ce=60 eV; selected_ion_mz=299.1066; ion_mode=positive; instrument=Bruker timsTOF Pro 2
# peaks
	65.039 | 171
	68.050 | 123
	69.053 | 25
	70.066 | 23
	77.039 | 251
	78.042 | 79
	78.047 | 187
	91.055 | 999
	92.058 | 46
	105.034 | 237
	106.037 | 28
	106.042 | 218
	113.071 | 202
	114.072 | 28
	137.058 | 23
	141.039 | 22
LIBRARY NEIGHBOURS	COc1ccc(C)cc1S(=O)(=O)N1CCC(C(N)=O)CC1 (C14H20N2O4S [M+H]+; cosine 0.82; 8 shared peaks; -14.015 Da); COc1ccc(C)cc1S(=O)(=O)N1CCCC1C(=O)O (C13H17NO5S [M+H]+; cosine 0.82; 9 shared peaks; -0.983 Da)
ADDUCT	[M+H-CH3OH]+
CANDIDATE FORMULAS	C11H23FN2O6S (-1.7 ppm), C14H22N2O5S (+1.8 ppm), C17H21F3OS (-3.0 ppm), C17H27ClS2 (+3.8 ppm), C17H24F2S2 (-9.7 ppm); 64 CHNOPSFCl formulas within 10 ppm
FORMULA	C14H22N2O5S
SMILES	C(COC)N(C(C)C(N)=O)S(=O)(=O)c1ccc(OC)c(C)c1
